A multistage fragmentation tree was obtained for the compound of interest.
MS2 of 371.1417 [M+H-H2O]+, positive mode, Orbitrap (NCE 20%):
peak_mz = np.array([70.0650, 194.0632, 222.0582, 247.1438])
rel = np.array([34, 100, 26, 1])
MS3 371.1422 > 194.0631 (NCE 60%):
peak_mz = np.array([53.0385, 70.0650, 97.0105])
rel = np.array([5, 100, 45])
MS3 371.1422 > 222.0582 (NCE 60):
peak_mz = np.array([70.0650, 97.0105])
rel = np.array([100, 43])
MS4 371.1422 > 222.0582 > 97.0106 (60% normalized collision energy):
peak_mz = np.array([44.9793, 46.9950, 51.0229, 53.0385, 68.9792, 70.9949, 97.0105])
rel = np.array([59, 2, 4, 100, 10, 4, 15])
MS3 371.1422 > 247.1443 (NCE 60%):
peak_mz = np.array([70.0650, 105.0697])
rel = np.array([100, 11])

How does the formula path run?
C20H23N2O3S+ -(C10H11NO2)-> C10H12NOS+
C20H23N2O3S+ -(C9H11NO)-> C11H12NO2S+ -(C6H7NO2)-> C5H5S+
C20H23N2O3S+ -(C6H4OS)-> C14H19N2O2+
formula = C20H24N2O4S
smiles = COc1ccc(C(O)CNC(=O)C2CCCN2C(=O)Cc2cccs2)cc1
